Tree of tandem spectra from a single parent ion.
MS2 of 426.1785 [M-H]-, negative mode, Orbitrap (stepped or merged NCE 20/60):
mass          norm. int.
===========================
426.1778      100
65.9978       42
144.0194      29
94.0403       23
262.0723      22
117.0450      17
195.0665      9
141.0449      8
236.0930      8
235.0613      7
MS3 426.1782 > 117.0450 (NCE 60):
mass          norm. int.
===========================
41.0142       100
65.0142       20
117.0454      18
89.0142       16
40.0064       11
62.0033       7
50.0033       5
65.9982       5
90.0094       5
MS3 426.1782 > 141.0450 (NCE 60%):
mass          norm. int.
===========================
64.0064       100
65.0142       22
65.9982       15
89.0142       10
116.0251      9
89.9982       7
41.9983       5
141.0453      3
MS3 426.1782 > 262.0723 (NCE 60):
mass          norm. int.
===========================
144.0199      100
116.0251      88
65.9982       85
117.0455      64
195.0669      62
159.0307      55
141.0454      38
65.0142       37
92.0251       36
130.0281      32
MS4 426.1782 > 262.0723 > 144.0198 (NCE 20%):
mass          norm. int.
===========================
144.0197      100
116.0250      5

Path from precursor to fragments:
C22H20N9O- -(C15H15N7O)-> C7H5N2-
C22H20N9O- -(C8H12N4)-> C14H8N5O- -(C7H6N2)-> C7H2N3O-
MolecularFormula: C22H21N9O. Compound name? N-PHENYL-6-{4-[4-(PYRIMIDIN-2-YL)PIPERAZINE-1-CARBONYL]-1H-IMIDAZOL-1-YL}PYRIMIDIN-4-AMINE. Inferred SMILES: O=C(c1cn(-c2cc(Nc3ccccc3)ncn2)cn1)N1CCN(c2ncccn2)CC1.
